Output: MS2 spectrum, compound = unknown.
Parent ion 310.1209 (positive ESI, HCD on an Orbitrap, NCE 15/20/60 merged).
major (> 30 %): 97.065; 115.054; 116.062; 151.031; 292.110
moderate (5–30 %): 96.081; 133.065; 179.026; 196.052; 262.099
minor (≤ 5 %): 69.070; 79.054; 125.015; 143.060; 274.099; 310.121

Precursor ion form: [M+H]+. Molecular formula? C16H20ClNO3. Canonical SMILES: O=C(NCC1(O)CCOCC1)C1(c2ccc(Cl)cc2)CC1.
